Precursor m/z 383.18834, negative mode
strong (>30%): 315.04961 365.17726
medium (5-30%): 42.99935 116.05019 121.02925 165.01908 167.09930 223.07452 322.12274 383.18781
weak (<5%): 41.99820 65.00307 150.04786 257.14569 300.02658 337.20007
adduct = [M-H]-
formula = C19H25BN4O4
diagnostic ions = 41.99820 = cyanate
class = Organic acids and derivatives > Carboxylic acids and derivatives > Amino acids, peptides, and analogues
name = Bortezomib
smiles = c1(CC(NC(=O)c2cnccn2)C(=O)NC(CC(C)C)B(O)O)ccccc1
instrument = Orbitrap ID-X, MSn scans merged into one pseudo-MS2
collision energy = merged NCE 15/20/40/60
